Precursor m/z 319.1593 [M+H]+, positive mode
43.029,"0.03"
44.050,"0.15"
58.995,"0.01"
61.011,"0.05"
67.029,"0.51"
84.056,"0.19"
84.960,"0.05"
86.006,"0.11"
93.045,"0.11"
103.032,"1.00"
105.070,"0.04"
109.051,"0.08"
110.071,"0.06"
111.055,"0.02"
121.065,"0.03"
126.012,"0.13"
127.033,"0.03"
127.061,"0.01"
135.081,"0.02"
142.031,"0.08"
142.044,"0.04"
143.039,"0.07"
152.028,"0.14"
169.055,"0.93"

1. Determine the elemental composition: C16H22N4OS
2. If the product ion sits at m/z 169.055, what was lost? C10H14O
3. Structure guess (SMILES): Cc1ccc(C(C)C)c(OCCSc2nc(N)cc(N)n2)c1
4. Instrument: Orbitrap ID-X
5. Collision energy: NCE 60
